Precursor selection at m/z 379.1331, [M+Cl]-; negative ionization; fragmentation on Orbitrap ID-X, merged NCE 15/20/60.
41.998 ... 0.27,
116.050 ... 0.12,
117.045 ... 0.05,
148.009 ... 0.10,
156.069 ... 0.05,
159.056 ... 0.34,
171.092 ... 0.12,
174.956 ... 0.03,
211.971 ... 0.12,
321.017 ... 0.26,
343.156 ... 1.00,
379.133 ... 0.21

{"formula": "C21H20N4O", "precursor_ion": "C21H20ClN4O-", "neutral_losses": "ClH (hydrogen chloride) to 343.156", "smiles": "Cn1nccc1-c1ccc(CCNC(=O)c2cc3ccccc3[nH]2)cc1", "name": "N-{2-[4-(1-methyl-1H-pyrazol-5-yl)phenyl]ethyl}-1H-indole-2-carboxamide"}
